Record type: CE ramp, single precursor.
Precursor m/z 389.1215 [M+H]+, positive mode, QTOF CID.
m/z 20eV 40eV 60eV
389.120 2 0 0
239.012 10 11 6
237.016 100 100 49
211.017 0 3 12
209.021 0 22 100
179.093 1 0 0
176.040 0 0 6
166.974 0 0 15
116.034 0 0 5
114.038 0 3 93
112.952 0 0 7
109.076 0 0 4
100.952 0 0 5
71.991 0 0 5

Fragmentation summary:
237.016 C10H9N2OS2+; 166.974 C6H3N2S2+
State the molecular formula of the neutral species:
C17H20N6OS2
Proposed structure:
O=C(c1cc2sc(N3CCCC3)nc2s1)N1CCC(n2cncn2)CC1
